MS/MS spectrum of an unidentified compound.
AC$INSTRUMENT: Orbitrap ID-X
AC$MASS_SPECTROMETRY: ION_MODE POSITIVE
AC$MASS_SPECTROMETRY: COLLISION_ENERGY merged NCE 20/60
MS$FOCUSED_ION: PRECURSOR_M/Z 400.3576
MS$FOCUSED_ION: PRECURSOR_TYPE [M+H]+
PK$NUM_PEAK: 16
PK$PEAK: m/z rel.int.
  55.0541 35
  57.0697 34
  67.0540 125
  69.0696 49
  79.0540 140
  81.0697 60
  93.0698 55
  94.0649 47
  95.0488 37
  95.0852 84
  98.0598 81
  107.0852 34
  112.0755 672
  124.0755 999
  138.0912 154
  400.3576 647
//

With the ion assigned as [M+H]+, the free molecule has mass 400.3576 - 1.0073 = 399.3503.
With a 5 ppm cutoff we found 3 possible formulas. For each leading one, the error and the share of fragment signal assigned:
C27H45NO +0.5 ppm, 100%
C24H46FNO2 -2.3 ppm, 44%
C20H42FN7 +4.4 ppm, 25%
Formula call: C27H45NO | +0.5 ppm | RDBE 6
Proposed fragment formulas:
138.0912 C8H12NO+, loss of C19H34
124.0755 C7H10NO+, loss of C20H36
112.0755 C6H10NO+, loss of C21H36
79.0540 C6H7+, loss of C21H39NO
67.0540 C5H7+, loss of C22H39NO
Assign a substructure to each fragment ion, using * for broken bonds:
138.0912 *CC1=CC(=NO)CCC1(*)C
124.0755 *C1=CC(=NO)CCC1(*)C
The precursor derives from Olesoxime (C27H45NO), SMILES CC(C)CCCC(C)C1CCC2C3CCC4=CC(=NO)CCC4(C)C3CCC12C.
